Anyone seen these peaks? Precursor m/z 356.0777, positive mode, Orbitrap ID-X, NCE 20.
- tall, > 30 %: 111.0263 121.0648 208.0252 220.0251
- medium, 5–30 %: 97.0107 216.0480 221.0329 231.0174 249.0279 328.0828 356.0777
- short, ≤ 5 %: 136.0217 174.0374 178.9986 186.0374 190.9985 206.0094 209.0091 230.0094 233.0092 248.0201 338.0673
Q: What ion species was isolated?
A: [M+H-H2O]+
Q: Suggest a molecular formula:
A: C19H19NO3S2
Q: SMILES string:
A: Cc1ccccc1OCC(=O)NCC(O)(c1cccs1)c1cccs1
